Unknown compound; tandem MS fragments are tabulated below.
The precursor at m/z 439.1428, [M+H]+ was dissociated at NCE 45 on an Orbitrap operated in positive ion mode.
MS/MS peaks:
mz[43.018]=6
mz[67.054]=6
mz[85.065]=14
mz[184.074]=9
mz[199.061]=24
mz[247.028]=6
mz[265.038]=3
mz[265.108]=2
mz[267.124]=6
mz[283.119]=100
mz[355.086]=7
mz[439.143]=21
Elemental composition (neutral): C22H22N4O4S
Functional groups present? methoxy; aniline nitrogen; benzene ring
Proposed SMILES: COc1ccc(S(=O)(=O)c2c(N)n(CC3CCCO3)c3nc4ccccc4nc23)cc1
